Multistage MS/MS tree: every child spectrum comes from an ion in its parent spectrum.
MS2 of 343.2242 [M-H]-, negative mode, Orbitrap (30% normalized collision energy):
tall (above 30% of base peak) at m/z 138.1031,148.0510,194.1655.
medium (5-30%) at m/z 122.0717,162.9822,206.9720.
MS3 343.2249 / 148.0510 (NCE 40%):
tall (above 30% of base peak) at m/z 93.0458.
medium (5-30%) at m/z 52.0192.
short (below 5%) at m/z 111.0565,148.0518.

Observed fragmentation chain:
C18H27N6O-, minus C11H21N3 gives C7H6N3O-
{"formula": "C18H28N6O", "smiles": "Cc1nccc(CNC(=O)Nc2cc(C(C)(C)C)nn2C(C)(C)C)n1"}
